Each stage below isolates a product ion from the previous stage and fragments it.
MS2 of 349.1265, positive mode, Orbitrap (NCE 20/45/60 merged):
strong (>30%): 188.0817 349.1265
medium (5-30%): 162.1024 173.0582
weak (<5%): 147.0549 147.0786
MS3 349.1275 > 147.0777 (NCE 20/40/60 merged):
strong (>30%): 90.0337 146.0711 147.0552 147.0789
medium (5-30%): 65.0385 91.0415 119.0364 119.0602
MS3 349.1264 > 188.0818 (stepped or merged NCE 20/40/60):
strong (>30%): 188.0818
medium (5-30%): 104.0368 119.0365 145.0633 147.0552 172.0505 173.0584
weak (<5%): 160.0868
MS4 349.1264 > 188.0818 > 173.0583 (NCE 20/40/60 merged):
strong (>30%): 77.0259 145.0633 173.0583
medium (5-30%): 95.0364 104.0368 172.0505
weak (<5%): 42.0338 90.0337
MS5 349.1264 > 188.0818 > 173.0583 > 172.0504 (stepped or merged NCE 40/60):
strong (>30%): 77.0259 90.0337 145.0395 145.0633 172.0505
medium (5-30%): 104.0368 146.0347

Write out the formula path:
C17H16F3N4O+ -(C7H6F3N)-> C10H10N3O+ -(CH3)-> C9H7N3O+ -(H)-> C9H6N3O+
{"adduct": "[M+H]+", "formula": "C17H15F3N4O", "smiles": "Cc1nc2cc(NC(=O)Nc3cccc(C(F)(F)F)c3)ccc2n1C"}
